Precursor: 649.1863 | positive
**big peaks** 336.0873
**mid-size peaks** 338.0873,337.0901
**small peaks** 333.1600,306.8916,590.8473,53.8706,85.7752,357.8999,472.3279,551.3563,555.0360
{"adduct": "[2M+Na]+", "formula": "C14H17ClFN3O2", "instrument": "Bruker timsTOF Pro 2", "collision_energy": "40 eV", "ccs": "230.7"}
